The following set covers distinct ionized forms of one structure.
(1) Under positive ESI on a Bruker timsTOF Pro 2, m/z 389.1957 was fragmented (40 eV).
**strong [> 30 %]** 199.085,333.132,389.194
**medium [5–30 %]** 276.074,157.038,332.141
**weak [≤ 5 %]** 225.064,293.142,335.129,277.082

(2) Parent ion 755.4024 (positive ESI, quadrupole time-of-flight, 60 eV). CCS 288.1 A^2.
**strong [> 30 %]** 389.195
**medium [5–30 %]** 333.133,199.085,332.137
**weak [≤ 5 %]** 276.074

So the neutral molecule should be 366.2065 from 389.1957 as [M+Na]+, 366.2066 from 755.4024 as [2M+Na]+.
FORMULA	C21H26N4O2
FRAGMENTS	from the [M+Na]+ precursor, 333.132 C17H18N4NaO2+; 332.141 C20H18N3O2+; 276.074 C14H11N3NaO2+; 199.085 C10H12N2NaO+; 157.038 C7H6N2NaO+
SMILES	O=C(NC1CC1)c1ccccc1NC(=O)c1cc(C2CC2)n(C(C)(C)C)n1
